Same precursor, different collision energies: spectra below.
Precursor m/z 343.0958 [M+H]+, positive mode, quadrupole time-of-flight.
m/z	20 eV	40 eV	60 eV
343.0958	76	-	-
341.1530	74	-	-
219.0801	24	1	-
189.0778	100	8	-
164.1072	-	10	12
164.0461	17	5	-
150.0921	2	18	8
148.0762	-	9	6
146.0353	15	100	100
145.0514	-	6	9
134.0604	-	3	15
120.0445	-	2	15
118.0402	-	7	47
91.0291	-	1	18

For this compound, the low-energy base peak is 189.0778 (C9H9N4O+) and the high-energy base peak is 146.0353 (C7H4N3O+).
What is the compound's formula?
C17H15ClN4O2
Connectivity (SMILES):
O=C(c1cn2cccnc2n1)N1CCOC(c2ccccc2Cl)C1
